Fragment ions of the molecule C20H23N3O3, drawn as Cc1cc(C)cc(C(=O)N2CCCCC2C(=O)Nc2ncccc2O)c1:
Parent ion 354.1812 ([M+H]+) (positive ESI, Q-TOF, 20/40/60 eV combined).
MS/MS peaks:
mass=133.066, height=100 C9H9O+; mass=244.135, height=66 C15H18NO2+; mass=216.139, height=33 C14H18NO+; mass=105.071, height=31 C8H9+
mass=79.055, height=5 C6H7+; mass=103.055, height=3 C8H7+; mass=336.172, height=3 C20H22N3O2+; mass=77.039, height=3 C6H5+
